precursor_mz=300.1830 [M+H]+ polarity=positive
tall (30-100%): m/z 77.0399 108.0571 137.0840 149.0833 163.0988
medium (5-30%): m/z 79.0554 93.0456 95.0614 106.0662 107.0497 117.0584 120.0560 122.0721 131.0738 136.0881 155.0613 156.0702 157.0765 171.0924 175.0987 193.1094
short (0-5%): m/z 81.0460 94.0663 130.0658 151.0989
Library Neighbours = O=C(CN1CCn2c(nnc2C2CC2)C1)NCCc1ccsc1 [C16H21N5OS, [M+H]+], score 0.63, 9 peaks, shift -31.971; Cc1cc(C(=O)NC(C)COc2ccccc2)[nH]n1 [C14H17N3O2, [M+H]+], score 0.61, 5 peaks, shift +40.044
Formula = C16H21N5O
Fragments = 193.1094 C9H13N4O+, 163.0988 C8H11N4+, 149.0833 C7H9N4+, 137.0840 C6H9N4+, 136.0881 C7H10N3+, 108.0571 C5H6N3+, 106.0662 C7H8N+, 77.0399 C6H5+
Smiles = Cc1cccc(CN(C)c2ccnc(N3CCOCC3)n2)n1
Instrument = Bruker timsTOF Pro 2
Collision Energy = 60 eV
Ccs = 172.3
